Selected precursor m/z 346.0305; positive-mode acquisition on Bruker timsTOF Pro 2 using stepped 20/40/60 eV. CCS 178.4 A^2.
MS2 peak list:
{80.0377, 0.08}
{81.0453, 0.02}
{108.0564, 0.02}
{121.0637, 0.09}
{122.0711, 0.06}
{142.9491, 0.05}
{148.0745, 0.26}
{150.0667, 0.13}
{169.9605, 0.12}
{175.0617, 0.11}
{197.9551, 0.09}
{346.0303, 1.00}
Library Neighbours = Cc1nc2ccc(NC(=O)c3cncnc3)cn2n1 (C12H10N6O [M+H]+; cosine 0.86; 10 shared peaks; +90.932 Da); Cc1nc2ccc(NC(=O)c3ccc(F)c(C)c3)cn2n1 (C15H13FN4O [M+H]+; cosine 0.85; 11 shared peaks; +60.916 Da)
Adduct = [M+H]+
Formula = C14H12BrN5O
Precursor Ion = C14H13BrN5O+
Fragments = 197.9551 C7H5BrNO+, 175.0617 C8H7N4O+, 169.9605 C6H5BrN+
Groups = amide; pyridine; aryl bromide
Smiles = Cc1nc2ccc(NC(=O)c3cncc(Br)c3C)cn2n1
